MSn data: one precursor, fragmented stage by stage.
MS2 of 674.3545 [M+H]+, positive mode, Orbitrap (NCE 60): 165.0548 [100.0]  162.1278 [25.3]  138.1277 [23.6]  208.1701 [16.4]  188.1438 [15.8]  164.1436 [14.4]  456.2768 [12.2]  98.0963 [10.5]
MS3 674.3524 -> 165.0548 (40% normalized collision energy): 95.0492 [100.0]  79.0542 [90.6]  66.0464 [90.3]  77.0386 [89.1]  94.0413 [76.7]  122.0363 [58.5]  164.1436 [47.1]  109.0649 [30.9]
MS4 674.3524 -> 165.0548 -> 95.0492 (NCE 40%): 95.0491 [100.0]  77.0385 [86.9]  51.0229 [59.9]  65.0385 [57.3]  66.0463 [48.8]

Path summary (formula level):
C36H52NO11+ -(C27H43NO8)-> C9H9O3+ -(C3H2O2)-> C6H7O+
Based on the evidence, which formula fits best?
C36H51NO11
Top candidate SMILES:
COc1ccc(C(=O)OC2CCC3(C)C4CCC5C6(O)CC(O)C7(O)C(CN8CC(C)CCC8C7(C)O)C6(O)CC53OC24O)cc1OC
Proper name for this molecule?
veratridine
